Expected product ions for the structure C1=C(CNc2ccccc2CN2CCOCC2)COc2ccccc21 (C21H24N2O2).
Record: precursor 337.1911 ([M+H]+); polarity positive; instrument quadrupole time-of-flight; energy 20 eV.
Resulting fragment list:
250.1233:100 145.0655:68 144.0818:19
CCS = 176.3
